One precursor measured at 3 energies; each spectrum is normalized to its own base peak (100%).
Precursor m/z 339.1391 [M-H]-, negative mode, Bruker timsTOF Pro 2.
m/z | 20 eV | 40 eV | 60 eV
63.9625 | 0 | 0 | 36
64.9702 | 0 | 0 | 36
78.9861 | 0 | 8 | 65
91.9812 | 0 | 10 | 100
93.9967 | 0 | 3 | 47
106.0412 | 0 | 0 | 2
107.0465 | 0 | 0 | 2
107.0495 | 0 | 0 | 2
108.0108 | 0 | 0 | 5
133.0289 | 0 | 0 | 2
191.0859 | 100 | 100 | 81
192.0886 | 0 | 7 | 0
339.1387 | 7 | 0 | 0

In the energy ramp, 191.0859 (C7H15N2O2S-) starts as the base peak and 91.9812 (CH2NO2S-) ends as it.
- What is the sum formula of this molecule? C16H24N2O4S
- Molecular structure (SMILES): COc1ccccc1CC(=O)N1CCCCC1CNS(C)(=O)=O
